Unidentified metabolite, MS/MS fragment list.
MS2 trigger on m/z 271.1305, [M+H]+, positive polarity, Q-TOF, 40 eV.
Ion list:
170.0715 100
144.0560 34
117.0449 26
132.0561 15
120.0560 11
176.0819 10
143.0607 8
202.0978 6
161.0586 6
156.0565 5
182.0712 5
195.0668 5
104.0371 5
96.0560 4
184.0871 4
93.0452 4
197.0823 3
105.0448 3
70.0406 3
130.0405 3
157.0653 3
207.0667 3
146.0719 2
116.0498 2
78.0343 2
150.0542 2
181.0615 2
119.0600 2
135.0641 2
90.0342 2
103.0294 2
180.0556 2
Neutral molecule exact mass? 270.1229
Ion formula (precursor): C13H15N6O+
Q: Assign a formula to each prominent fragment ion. 170.0715 C10H8N3+; 144.0560 C8H6N3+; 132.0561 C7H6N3+; 120.0560 C6H6N3+; 117.0449 C7H5N2+
m/z 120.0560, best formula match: C6H6N3+
What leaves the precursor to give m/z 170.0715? C3H7N3O
What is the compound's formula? C13H14N6O
Degree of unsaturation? 10
Groups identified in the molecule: methoxy; aniline nitrogen; nitrile; pyridine; pyrrolidine
Compound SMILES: COC1CC(c2ncn[nH]2)N(c2ccc(C#N)nc2)C1
